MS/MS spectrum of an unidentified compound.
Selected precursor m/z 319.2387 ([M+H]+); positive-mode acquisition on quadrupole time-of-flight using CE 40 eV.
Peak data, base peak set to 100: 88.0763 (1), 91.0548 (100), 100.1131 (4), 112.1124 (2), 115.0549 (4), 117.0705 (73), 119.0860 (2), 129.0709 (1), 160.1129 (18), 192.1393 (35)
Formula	C19H30N2O2
Groups	amide, methoxy, tertiary amine, benzene ring
Smiles	C1CCCC(NC(=O)CN(C)C(COC)Cc2ccccc2)C1
